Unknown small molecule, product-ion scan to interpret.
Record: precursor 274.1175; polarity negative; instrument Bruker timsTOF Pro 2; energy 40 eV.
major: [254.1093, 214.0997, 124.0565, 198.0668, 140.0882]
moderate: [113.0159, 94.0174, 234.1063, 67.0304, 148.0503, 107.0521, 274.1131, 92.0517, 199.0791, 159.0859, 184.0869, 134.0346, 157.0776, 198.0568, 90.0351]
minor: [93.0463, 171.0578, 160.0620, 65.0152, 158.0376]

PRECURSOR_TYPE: [M-H]-
Candidate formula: C12H16F3N3O
Groups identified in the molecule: amide, piperidine, pyrazole, trifluoromethyl
Top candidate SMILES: CC1(C)CN(C(=O)c2cc[nH]n2)CCC1C(F)(F)F
